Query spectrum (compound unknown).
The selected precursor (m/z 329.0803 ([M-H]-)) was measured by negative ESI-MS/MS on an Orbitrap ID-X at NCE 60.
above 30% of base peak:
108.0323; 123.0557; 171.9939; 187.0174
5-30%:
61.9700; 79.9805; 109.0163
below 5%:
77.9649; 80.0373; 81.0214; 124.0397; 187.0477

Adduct [M-H]- -> M = 329.0803 + 1.0073 = 330.0876 Da
The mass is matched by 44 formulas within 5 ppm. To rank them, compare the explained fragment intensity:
C8H19ClN6O4S -0.4 ppm, 100%
C11H20F2N2O3S2 -2.3 ppm, 100%
C13H18N2O6S -3.0 ppm, 100%
C11H17F3N2O4S +4.4 ppm, 100%
C9H11F5N6O2 +3.7 ppm, 89%
Tie-break: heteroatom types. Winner C13H18N2O6S (-3.0 ppm, RDBE 6); runner-up C8H19ClN6O4S needs more element kinds.
How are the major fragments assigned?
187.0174 C6H7N2O3S-, loss of C7H10O3
171.9939 C5H4N2O3S-, loss of C8H13O3
109.0163 C5H3NO2-, loss of C8H14NO4S
79.9805 H2NO2S-, loss of C13H15NO4
61.9700 NOS-, loss of C13H17NO5
Fragment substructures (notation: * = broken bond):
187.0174 *NS(=O)(=O)c1cncc(OC)c1
171.9939 *NS(=O)(=O)c1cncc(O*)c1
79.9805 *NS(*)(=O)=O
Identified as COc1cncc(S(=O)(=O)NCC2(C(=O)O)CCOCC2)c1 (molecular formula C13H18N2O6S).
